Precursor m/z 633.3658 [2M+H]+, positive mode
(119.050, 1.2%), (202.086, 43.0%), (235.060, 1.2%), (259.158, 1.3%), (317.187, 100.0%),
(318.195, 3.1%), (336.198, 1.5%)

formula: C18H24N2O3
precursor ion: C36H49N4O6+
name: 1-{[3-(2-methyl-1,4-oxazepane-4-carbonyl)phenyl]methyl}pyrrolidin-2-one
smiles: CC1CN(C(=O)c2cccc(CN3CCCC3=O)c2)CCCO1
instrument: Bruker timsTOF Pro 2
collision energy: 40 eV
ccs: 241.1
